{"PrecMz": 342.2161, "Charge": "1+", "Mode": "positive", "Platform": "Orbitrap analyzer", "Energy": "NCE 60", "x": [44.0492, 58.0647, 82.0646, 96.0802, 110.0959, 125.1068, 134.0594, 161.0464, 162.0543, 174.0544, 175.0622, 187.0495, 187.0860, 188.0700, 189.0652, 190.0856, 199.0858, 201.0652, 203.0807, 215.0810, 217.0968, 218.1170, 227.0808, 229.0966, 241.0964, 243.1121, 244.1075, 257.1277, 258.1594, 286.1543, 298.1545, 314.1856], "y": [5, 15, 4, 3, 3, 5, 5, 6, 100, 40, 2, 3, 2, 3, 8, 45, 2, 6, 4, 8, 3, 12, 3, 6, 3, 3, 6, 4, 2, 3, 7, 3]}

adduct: [M+H]+
formula: C20H27N3O2
smiles: CCOc1cc2nccc(N3CC4CN(C)CC4C3)c2cc1OCC
